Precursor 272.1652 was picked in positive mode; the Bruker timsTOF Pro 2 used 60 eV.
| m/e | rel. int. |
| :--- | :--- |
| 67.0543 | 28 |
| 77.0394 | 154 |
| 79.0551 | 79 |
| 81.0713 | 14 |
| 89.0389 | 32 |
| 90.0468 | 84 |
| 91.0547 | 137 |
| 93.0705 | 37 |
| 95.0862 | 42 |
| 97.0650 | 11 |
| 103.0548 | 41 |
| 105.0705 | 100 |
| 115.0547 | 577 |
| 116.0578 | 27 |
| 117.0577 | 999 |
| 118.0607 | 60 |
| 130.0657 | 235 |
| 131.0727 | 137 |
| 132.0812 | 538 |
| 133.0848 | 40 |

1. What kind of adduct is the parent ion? [M+H-NH3]+
2. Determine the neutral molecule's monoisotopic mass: 288.1838
3. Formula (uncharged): C17H24N2O2
4. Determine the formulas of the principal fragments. 132.0812 C9H10N+, 130.0657 C9H8N+, 117.0577 C8H7N+, 115.0547 C9H7+, 77.0394 C6H5+
5. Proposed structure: NC1c2ccccc2CC1NC(=O)CCC1CCOCC1
